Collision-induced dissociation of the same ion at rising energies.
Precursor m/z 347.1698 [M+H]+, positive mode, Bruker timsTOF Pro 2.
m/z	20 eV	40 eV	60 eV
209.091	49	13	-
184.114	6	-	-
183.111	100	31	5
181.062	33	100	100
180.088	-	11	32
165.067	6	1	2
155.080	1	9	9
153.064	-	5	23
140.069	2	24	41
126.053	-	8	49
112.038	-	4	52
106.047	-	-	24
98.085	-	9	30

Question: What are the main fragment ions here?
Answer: 209.091 C8H12F3N2O+, 183.111 C7H14F3N2+, 180.088 C7H11F3N2+, 153.064 C5H8F3N2+, 140.069 C5H9F3N+, 126.053 C4H7F3N+, 112.038 C3H5F3N+, 106.047 C4H6F2N+
Question: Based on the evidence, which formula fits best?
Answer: C15H21F3N4O2
Question: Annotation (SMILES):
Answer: Cc1noc(C2CC2)c1NC(=O)N1CCCN(CC(F)(F)F)CC1
